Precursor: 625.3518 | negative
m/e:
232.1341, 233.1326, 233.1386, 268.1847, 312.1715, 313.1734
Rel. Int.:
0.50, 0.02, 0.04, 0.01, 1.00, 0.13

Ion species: [2M-H]-
What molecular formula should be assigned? C18H23N3O2
Write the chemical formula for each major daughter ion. 312.1715 C18H22N3O2-; 232.1341 C14H18NO2-
Chemical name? 3-phenyl-3-{1-[(1H-pyrazol-3-yl)methyl]piperidin-4-yl}propanoic acid
Structure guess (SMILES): O=C(O)CC(c1ccccc1)C1CCN(Cc2cc[nH]n2)CC1
Which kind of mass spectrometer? Bruker timsTOF Pro 2
Energy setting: 40 eV
Collision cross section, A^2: 262.9
